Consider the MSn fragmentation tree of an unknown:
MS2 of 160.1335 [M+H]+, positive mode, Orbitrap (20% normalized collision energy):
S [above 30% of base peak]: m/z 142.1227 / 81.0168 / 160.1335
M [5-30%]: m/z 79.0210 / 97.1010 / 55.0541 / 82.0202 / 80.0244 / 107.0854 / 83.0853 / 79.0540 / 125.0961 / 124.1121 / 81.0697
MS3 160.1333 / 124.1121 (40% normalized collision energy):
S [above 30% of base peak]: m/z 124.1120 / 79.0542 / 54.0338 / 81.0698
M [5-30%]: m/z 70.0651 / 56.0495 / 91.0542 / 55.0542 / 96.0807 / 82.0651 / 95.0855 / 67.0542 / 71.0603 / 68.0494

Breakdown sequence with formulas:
C8H18NO2+, minus H4O2 gives C8H14N+
Question: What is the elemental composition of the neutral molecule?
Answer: C8H17NO2
Question: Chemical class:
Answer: Fatty Acyls / Fatty acids and conjugates
Question: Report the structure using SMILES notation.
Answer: NCCCCCCCC(=O)O
Question: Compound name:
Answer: 8-Aminooctanoic acid
